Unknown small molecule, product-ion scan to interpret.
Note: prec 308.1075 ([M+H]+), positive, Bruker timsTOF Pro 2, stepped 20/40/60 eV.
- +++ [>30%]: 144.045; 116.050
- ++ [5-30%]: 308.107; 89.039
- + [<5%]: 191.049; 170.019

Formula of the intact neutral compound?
C14H17N3O3S
Deduced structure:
NS(=O)(=O)CC1CCN(C(=O)c2cccc3cc[nH]c23)C1
